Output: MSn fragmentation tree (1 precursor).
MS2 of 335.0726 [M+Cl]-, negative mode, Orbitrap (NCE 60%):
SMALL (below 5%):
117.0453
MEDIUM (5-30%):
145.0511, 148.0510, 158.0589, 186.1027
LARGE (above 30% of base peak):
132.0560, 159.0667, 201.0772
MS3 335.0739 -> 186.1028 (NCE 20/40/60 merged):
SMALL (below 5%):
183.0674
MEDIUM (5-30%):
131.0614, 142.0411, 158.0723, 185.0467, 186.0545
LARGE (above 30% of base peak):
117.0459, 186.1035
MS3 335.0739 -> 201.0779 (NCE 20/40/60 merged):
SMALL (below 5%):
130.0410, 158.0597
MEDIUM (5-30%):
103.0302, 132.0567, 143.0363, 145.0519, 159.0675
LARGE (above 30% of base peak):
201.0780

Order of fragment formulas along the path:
C15H16ClN4OS- -(C4H4ClNOS)-> C11H12N3-
C15H16ClN4OS- -(C5H7ClS)-> C10H9N4O-
FORMULA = C15H16N4OS
SMILES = CC(O)(CNc1ncnc2cnccc12)Cc1ccsc1
